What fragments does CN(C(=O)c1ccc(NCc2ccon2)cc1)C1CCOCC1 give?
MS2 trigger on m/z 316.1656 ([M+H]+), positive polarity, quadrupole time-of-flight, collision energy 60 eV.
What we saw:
dominant [above 30% of base peak]: [104.050 [C7H6N+], 105.058 [C7H7N+], 132.045 [C8H6NO+]]
intermediate [5-30%]: [77.039 [C6H5+], 78.034 [C5H4N+], 83.037 [C4H5NO+], 92.049 [C6H6N+], 120.045 [C7H6NO+], 144.069 [C9H8N2+], 159.056 [C9H7N2O+], 201.066 [C11H9N2O2+]]
minor [below 5%]: [163.087 [C9H11N2O+]]
Collision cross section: 180.5
